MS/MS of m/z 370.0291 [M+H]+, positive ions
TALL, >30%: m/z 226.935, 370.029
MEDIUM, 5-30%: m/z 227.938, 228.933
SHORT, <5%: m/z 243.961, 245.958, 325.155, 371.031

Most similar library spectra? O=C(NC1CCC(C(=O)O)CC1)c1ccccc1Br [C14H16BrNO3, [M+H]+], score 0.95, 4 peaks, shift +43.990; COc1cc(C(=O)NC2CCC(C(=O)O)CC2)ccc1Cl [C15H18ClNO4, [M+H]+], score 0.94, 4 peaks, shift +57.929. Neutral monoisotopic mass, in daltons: 369.0212. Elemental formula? C15H16BrNO5. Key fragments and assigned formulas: 226.935 C8H4BrO3+. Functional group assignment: carboxylic acid; amide; benzene ring; aryl bromide. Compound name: 4-(6-bromo-1,3-dioxaindane-5-amido)cyclohexane-1-carboxylic acid. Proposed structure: O1COc2cc(Br)c(C(=O)NC3CCC(C(=O)O)CC3)cc21. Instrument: Bruker timsTOF Pro 2. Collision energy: 20 eV. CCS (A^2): 172.0.
